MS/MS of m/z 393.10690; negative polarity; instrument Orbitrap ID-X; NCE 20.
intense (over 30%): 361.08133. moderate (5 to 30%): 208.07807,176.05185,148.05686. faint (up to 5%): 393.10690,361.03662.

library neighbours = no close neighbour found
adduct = [M-H]-
neutral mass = 394.1140
formula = C19H17F3N2O4
fragments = 361.08133 C18H12F3N2O3-; 208.07807 C11H11FNO2-; 176.05185 C10H7FNO-
neutral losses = CH4O (methanol) to 361.08133
smiles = c1(OC(F)F)cccc(NC(=O)C2c3cc(F)ccc3CCN2C(=O)OC)c1
